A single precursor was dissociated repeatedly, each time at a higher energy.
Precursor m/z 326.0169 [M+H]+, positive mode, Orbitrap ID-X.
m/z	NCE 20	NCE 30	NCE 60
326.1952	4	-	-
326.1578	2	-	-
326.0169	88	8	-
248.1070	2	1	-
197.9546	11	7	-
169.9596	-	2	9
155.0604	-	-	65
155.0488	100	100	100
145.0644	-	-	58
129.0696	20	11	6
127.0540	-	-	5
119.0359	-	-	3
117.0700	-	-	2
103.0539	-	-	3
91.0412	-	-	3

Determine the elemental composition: C17H12BrNO. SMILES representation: O=C(Nc1ccccc1Br)c1cccc2ccccc12.
